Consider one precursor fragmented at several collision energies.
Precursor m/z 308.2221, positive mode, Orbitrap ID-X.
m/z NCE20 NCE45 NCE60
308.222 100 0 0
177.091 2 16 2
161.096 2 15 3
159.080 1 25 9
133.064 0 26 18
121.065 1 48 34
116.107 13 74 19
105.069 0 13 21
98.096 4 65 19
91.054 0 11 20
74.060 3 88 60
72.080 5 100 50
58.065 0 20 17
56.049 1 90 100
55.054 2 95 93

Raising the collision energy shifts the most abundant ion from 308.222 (C18H30NO3+) to 56.049 (C3H6N+).
ADDUCT	[M+H]+
FRAGMENTS	177.091 C11H13O2+; 161.096 C11H13O+; 159.080 C11H11O+; 133.064 C9H9O+; 121.065 C8H9O+; 116.107 C6H14NO+; 105.069 C8H9+; 98.096 C6H12N+
FORMULA	C18H29NO3
SMILES	CC(C)NCC(O)COc1ccc(CCOCC2CC2)cc1
NAME	Levobetaxolol
